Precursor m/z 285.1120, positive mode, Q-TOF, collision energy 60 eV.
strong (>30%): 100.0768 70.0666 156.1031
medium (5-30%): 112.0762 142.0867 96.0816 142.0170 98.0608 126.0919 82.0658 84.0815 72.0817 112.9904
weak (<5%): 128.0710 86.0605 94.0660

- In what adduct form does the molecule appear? [M+H]+
- Deduce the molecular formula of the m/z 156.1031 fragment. C8H14NO2+
- What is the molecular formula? C12H17ClN4O2
- How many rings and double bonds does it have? 6
- Structural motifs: tertiary amine, aniline nitrogen, morpholine, pyrimidine, aryl chloride
- In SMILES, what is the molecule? Clc1cnc(NCC23COCCN2CCOC3)nc1
